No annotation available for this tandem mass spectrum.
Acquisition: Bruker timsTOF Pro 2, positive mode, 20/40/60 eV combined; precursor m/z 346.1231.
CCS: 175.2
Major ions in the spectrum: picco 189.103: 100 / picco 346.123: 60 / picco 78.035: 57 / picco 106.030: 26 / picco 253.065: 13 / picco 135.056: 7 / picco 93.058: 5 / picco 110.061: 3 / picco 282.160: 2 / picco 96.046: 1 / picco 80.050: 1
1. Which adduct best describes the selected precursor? [M+H]+
2. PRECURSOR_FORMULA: C17H20N3O3S+
3. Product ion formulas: 253.065 C11H13N2O3S+, 189.103 C11H13N2O+, 135.056 C7H7N2O+, 106.030 C6H4NO+, 78.035 C5H4N+
4. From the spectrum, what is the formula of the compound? C17H19N3O3S
5. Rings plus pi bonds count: 10
6. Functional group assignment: amide, aniline nitrogen, sulfonamide, benzene ring, pyridine, piperidine
7. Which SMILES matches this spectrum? O=C(c1ccccn1)N1CCCC(S(=O)(=O)Nc2ccccc2)C1
